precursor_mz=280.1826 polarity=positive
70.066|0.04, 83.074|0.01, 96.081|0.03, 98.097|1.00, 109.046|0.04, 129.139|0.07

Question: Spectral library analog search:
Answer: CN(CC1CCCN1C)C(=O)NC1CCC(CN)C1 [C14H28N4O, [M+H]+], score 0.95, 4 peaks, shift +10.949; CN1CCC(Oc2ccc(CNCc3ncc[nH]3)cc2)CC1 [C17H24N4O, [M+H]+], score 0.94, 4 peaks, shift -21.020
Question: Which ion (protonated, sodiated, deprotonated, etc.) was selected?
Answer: [M+H]+
Question: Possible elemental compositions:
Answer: C15H22FN3O (+2.3 ppm), C14H27ClFNO (-4.3 ppm), C15H25N3S (-5.7 ppm); 10 CHNOPSFCl formulas within 10 ppm
Question: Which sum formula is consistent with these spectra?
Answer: C15H22FN3O
Question: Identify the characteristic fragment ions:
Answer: 109.046 = fluorobenzyl
Question: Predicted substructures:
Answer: tertiary amine; urea; benzene ring; piperidine; aryl fluoride
Question: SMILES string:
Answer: CN1CCC(N(C)C(=O)NCc2ccccc2F)CC1
Question: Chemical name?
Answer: 1-[(2-fluorophenyl)methyl]-3-methyl-3-(1-methylpiperidin-4-yl)urea
Question: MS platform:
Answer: Bruker timsTOF Pro 2
Question: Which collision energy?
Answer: 40 eV
Question: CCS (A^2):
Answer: 165.3
